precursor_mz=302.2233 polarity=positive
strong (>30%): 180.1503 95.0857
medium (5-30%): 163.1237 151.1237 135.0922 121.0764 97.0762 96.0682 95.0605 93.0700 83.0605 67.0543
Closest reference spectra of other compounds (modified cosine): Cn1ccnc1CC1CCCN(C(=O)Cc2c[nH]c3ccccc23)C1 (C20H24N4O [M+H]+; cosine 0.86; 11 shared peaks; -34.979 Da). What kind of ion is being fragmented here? [M+H]+. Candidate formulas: C15H28FN3O2 (-1.8 ppm), C18H27N3O (+2.0 ppm), C8H25F2N9O (+3.4 ppm), C16H32NO2P (-3.5 ppm), C13H27F4N3 (+6.4 ppm); 8 CHNOPSFCl formulas within 10 ppm. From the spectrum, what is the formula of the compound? C18H27N3O. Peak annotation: 180.1503 C10H18N3+; 163.1237 C10H15N2+; 95.0857 C7H11+. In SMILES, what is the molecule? C1(C(=O)N2CCCC(Cc3nccn3C)C2)CC2CCC1C2. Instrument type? Bruker timsTOF Pro 2. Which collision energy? 60 eV. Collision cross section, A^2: 174.2.
